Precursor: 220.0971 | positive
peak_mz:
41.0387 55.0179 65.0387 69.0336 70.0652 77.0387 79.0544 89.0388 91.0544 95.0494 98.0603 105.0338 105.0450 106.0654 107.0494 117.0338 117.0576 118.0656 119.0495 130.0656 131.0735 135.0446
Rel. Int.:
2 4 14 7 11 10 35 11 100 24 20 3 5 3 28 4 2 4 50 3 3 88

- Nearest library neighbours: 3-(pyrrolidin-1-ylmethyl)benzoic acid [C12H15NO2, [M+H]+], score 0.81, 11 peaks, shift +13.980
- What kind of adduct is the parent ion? [M+H]+
- Formulas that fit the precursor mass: C12H13NO3 (+1.3 ppm), C10H15F2NS (+2.3 ppm), C9H14FNO4 (-3.9 ppm)
- Top-ranked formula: C12H13NO3
- Parent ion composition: C12H14NO3+
- Give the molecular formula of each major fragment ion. 135.0446 C8H7O2+; 119.0495 C8H7O+; 107.0494 C7H7O+; 91.0544 C7H7+; 79.0544 C6H7+
- Informative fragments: 91.0544 = benzyl/tropylium; 77.0387 = phenyl; 70.0652 = pyrrolinium (proline/pyrrolidine immonium)
- Compound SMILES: O=C(O)c1cccc(CN2CCCC2=O)c1
- Which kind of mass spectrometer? Orbitrap ID-X
- Which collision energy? 60% (normalized)
